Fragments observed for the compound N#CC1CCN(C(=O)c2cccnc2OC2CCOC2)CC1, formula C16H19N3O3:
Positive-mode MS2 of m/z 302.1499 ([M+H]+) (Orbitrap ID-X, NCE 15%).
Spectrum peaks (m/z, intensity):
- mz=71.0490 | RelativeIntensity=102 | annotation=C4H7O+
- mz=122.0240 | RelativeIntensity=33 | annotation=C6H4NO2+
- mz=140.0341 | RelativeIntensity=182
- mz=224.1262 | RelativeIntensity=24
- mz=232.1083 | RelativeIntensity=1000 | annotation=C12H14N3O2+
- mz=302.1504 | RelativeIntensity=173 | annotation=C16H20N3O3+
